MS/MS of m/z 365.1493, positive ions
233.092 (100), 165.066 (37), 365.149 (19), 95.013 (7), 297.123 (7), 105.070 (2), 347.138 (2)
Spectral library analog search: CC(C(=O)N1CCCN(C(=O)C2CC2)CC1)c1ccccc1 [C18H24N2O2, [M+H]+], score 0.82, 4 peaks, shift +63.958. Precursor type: [M+H]+. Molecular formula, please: C21H20N2O4. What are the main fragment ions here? 297.123 C17H17N2O3+; 233.092 C12H13N2O3+; 165.066 C8H9N2O2+; 95.013 C5H3O2+. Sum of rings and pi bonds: 13. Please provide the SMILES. COc1ccc(NC(=O)CCc2ccccc2)cc1NC(=O)c1ccco1. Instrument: Orbitrap ID-X. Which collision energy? NCE 20.
